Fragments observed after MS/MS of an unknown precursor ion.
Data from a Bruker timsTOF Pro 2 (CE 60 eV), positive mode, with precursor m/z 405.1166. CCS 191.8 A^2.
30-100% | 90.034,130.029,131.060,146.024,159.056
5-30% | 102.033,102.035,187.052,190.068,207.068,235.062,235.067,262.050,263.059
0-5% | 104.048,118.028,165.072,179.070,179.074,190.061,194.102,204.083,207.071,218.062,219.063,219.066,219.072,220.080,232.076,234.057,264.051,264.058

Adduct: [M+H]+
Neutral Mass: 404.1096
Precursor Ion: C19H16F3N4O3+
Fragments: 146.024 C8H4NO2+, 130.029 C8H4NO+, 90.034 C6H4N+
Formula: C19H15F3N4O3
Rdbe: 13
Groups: amide, benzene ring, trifluoromethyl
Smiles: Cn1nc(C(=O)Nc2ccccc2C(=O)NCC(F)(F)F)c2ccccc2c1=O
Name: 3-methyl-4-oxo-N-{2-[(2,2,2-trifluoroethyl)carbamoyl]phenyl}-3,4-dihydrophthalazine-1-carboxamide
